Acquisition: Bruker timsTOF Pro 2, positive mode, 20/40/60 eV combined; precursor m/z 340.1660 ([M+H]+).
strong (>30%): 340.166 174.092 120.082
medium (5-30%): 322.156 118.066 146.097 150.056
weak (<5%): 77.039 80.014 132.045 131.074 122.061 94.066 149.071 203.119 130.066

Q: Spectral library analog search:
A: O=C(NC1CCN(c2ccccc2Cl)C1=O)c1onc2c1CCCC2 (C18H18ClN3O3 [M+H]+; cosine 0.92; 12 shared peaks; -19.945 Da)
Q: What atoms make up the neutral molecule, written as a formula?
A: C19H21N3O3
Q: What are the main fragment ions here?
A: 322.156 C19H20N3O2+; 174.092 C11H12NO+; 150.056 C8H8NO2+; 146.097 C10H12N+; 120.082 C8H10N+; 118.066 C8H8N+
Q: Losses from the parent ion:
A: H2O (water) to 322.156
Q: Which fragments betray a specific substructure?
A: 77.039 = phenyl
Q: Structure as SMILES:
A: CC1CC(NC(=O)c2onc3c2CCCC3)C(=O)N1c1ccccc1
